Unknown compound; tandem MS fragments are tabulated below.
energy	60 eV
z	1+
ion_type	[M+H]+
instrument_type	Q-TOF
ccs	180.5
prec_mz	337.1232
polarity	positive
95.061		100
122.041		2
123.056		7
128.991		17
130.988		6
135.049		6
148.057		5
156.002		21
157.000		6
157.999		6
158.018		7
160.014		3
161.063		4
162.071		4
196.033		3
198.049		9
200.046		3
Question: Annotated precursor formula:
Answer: C16H19ClFN4O+
Question: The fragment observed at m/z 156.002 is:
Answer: C7H4ClFN+
Question: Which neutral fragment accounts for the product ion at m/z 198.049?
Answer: C6H9N3O
Question: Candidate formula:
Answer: C16H18ClFN4O
Question: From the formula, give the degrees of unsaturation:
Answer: 9
Question: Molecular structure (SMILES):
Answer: Cc1cc(CC(=O)NC2CCN(c3ccc(Cl)c(F)c3)C2)n[nH]1
